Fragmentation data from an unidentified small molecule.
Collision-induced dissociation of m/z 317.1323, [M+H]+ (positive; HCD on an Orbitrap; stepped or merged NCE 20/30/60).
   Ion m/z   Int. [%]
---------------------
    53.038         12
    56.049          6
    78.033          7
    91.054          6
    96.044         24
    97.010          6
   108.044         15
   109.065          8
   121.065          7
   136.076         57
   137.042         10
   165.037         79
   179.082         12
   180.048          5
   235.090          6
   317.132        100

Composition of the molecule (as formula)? C17H20N2O2S
What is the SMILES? CCC(=NNC(=O)c1csc2c1CCCC2)c1ccc(C)o1
